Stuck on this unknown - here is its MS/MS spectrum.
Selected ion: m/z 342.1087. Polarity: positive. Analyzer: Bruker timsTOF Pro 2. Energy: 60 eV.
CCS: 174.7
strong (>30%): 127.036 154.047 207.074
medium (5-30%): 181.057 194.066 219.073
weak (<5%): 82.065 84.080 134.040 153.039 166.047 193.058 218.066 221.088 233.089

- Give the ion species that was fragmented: [M+H]+
- what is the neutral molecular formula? C15H17F2N3O2S
- SMILES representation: CS(=O)(=O)N1CCC(c2ncc(-c3ccc(F)c(F)c3)[nH]2)CC1
